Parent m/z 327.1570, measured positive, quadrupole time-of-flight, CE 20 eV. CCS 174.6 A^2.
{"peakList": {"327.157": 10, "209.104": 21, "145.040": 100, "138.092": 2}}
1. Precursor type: [M+H]+
2. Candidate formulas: C8H20ClFN10O (+1.0 ppm), C16H18N6O2 (+1.8 ppm), C18H24F2OS (-5.7 ppm), C9H23N6O5P (+9.1 ppm), C11H16F2N10 (-9.3 ppm); 47 CHNOPSFCl formulas within 10 ppm
3. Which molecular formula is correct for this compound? C16H18N6O2
4. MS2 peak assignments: 209.104 C9H13N4O2+; 145.040 C8H5N2O+
5. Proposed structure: COC1CN(C(=O)c2cnn3ccccc23)CC1c1cn(C)nn1
